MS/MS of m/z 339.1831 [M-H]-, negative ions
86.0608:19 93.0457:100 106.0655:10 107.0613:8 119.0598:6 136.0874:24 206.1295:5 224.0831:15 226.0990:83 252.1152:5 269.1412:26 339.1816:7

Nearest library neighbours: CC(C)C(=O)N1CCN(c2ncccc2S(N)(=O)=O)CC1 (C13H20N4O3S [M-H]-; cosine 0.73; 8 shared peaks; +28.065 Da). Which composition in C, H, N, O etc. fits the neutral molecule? C19H24N4O2. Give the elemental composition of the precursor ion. C19H23N4O2-. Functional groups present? amide, benzene ring, pyridine. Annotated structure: Cc1ccc(NC(=O)c2ccc(NCCNC(=O)C(C)C)nc2)cc1. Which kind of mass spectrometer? Bruker timsTOF Pro 2. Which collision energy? 40 eV. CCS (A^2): 207.8.
